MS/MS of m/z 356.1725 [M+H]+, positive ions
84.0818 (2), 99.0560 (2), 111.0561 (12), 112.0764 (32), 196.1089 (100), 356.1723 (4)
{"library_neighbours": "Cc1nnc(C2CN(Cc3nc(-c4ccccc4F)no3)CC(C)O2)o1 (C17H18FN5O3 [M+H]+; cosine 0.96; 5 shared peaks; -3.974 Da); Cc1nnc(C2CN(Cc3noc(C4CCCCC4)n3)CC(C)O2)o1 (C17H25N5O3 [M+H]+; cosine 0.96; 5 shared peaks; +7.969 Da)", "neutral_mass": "355.1644", "formula": "C18H21N5O3", "smiles": "Cc1nnc(C2CN(Cc3nc(Cc4ccccc4)no3)CC(C)O2)o1", "instrument": "Bruker timsTOF Pro 2", "collision_energy": "stepped 20/40/60 eV", "ccs": "175.6"}
